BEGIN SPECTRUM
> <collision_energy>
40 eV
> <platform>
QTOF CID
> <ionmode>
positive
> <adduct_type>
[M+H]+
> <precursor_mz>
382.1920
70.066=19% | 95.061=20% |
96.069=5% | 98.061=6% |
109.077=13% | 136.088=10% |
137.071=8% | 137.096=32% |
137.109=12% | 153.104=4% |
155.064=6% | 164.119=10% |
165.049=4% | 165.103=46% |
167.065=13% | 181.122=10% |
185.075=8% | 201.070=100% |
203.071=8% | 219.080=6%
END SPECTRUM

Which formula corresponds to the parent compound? C17H27N5O3S. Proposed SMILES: CCc1nn(C)c(CC)c1S(=O)(=O)NC1CCCOC1c1cnn(C)c1.
